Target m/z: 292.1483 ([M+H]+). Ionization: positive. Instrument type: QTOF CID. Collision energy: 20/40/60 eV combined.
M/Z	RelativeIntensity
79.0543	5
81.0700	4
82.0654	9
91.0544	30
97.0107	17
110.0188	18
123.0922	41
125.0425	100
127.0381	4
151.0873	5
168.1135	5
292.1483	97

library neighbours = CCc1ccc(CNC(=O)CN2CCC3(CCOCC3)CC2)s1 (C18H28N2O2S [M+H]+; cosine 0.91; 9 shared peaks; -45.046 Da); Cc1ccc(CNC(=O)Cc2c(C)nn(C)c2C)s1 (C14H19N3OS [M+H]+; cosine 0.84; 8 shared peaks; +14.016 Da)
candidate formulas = C9H20F3N3O4 (+1.5 ppm), C15H21N3OS (+1.7 ppm), C10H16F3N7 (-3.1 ppm), C8H18FN9S (+7.0 ppm); 22 CHNOPSFCl formulas within 10 ppm
formula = C15H21N3OS
smiles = C(=O)(Cc1c(C)nn(C)c1C)NCc1ccc(CC)s1
